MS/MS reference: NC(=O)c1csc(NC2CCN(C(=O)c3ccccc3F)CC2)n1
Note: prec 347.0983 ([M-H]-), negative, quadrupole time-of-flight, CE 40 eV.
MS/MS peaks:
m/z | INTENSITY | annotation
70.984 | 0.024 | 
97.995 | 1.000 | C3H2N2S-
141.000 | 0.471 | 
246.105 | 0.052 | 
304.093 | 0.086 | C15H15FN3OS-
CCS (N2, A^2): 186.5
